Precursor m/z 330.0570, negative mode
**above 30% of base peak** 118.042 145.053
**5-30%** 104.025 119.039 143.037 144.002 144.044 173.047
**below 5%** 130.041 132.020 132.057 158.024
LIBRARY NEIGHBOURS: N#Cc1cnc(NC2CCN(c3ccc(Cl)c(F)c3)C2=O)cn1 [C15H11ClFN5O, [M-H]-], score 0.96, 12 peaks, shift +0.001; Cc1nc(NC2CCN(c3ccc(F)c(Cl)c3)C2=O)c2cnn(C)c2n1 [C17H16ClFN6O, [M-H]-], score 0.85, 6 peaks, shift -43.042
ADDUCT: [M-H]-
FORMULA: C15H11ClFN5O
PRECURSOR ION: C15H10ClFN5O-
SMILES: N#Cc1cnc(NC2CCN(c3ccc(F)c(Cl)c3)C2=O)cn1
INSTRUMENT: Bruker timsTOF Pro 2
COLLISION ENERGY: 40 eV
CCS: 177.0
